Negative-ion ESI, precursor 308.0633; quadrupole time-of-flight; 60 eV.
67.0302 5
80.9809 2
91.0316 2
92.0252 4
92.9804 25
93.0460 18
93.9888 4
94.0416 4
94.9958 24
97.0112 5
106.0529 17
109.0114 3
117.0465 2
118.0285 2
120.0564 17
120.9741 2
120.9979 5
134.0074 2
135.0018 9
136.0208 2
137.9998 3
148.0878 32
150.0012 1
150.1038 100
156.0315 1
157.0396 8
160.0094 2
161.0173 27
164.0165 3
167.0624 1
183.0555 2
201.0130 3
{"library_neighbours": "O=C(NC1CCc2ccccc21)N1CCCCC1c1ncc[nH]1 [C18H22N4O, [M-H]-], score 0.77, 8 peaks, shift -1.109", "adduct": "[M-H]-", "formula": "C14H16ClN3OS", "fragments": "150.1038 C8H12N3-; 148.0878 C8H10N3-; 94.9958 C5H3S-; 93.0460 C5H5N2-; 92.9804 C5HS-", "smiles": "O=C(Cc1ccc(Cl)s1)N1CCCCC1c1ncc[nH]1", "name": "2-(5-chlorothiophen-2-yl)-1-[2-(1H-imidazol-2-yl)piperidin-1-yl]ethan-1-one"}
